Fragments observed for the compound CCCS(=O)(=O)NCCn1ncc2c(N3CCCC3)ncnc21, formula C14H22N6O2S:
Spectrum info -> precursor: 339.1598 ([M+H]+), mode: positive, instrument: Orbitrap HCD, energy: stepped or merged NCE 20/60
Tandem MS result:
339.1592	999
190.1085	490
202.1087	287
216.1244	35
203.1164	29
148.0614	28
233.1510	21
